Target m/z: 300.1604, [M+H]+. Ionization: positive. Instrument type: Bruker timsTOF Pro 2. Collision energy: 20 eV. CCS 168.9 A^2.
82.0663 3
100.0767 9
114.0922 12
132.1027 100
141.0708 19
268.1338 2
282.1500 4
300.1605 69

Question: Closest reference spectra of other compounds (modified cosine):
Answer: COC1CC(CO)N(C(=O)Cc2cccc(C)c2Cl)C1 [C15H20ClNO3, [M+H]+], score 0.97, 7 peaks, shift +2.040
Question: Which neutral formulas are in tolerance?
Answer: C13H24F3NOS (+0.2 ppm), C10H23ClFN5O2 (+2.3 ppm), C18H21NO3 (+3.3 ppm), C13H22ClN5O (+6.1 ppm); 24 CHNOPSFCl formulas within 10 ppm
Question: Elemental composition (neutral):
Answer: C18H21NO3
Question: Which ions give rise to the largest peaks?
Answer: 282.1500 C18H20NO2+, 141.0708 C11H9+, 132.1027 C6H14NO2+, 114.0922 C6H12NO+, 100.0767 C5H10NO+
Question: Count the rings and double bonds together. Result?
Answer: 9
Question: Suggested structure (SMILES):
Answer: COC1CC(CO)N(C(=O)Cc2cccc3ccccc23)C1
Question: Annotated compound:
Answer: 1-[(2S,4R)-2-(hydroxymethyl)-4-methoxypyrrolidin-1-yl]-2-(naphthalen-1-yl)ethan-1-one
